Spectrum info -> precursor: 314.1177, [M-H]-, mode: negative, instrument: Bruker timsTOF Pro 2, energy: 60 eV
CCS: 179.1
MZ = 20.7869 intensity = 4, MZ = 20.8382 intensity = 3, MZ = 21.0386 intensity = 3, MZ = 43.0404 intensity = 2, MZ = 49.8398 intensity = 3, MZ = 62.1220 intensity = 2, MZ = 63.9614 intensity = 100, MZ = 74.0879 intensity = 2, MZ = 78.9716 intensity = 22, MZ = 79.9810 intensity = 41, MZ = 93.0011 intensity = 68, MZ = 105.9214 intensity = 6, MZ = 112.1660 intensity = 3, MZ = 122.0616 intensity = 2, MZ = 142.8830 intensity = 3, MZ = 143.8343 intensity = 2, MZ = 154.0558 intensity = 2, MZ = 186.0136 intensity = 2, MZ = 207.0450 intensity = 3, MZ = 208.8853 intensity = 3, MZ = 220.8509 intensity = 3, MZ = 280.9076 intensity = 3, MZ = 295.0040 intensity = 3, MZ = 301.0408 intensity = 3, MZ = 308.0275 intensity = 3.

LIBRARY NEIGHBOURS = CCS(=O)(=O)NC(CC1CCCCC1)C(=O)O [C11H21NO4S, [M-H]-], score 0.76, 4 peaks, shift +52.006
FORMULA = C13H21N3O4S
PRECURSOR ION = C13H20N3O4S-
RDBE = 5
GROUPS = sulfonamide; pyrazole
SMILES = Cn1nccc1C1OCCCC1CNS(=O)(=O)C1COC1
